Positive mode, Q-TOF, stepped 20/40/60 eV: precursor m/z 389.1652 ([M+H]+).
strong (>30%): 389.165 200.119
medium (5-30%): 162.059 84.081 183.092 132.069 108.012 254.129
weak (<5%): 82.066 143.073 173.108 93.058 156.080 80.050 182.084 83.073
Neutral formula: C19H24N4O3S
Q: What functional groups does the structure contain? amide; sulfonamide; benzene ring; piperidine; pyrazole
Give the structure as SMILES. CS(=O)(=O)N1CCC(C(=O)Nc2c3c(nn2-c2ccccc2)CCC3)CC1
